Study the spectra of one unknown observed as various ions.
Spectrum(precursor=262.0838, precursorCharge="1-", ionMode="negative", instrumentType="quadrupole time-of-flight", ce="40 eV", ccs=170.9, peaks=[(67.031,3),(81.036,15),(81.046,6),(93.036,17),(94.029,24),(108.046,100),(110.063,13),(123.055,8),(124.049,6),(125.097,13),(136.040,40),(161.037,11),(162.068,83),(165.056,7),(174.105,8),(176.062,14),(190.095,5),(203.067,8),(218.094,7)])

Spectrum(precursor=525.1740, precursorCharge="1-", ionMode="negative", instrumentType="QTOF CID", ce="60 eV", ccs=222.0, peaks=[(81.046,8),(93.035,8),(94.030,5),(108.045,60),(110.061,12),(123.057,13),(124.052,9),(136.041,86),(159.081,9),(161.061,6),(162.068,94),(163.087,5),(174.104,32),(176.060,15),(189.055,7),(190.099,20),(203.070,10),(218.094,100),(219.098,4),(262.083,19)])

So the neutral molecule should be 263.0911 from 262.0838 as [M-H]-, 263.0906 from 525.1740 as [2M-H]-.
1. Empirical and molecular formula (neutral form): C12H13N3O4
2. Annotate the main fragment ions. from the [2M-H]- precursor, 218.094 C11H12N3O2-, 190.099 C10H12N3O-, 174.104 C10H12N3-, 136.041 C7H6NO2-, 108.045 C6H6NO-
3. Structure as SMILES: Cc1oc(CNC(=O)c2ccnn2C)cc1C(=O)O
